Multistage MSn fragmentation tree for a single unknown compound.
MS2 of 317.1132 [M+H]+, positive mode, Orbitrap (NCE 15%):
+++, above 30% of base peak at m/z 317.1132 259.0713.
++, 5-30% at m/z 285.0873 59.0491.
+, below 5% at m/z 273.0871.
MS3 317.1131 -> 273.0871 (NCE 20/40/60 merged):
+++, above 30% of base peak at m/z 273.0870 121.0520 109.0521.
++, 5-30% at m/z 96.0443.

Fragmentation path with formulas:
C16H17N2O5+ -(C2H4O)-> C14H13N2O4+
Q: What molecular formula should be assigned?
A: C16H16N2O5
Q: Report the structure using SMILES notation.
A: COCCOc1cc(C(=O)Nc2ccc3c(c2)OCO3)ccn1
